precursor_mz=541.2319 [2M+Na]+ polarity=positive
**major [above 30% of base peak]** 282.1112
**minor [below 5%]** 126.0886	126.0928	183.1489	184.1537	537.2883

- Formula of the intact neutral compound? C15H17NO3
- Which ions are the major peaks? 282.1112 C15H17NNaO3+; 126.0928 C7H12NO+
- Elucidated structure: COCCN1C(=O)CC2(CCc3ccccc32)C1=O
- Proposed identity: 1'-(2-methoxyethyl)-2,3-dihydrospiro[indene-1,3'-pyrrolidine]-2',5'-dione
- MS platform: Bruker timsTOF Pro 2
- Collision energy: 20/40/60 eV combined
- CCS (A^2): 222.8
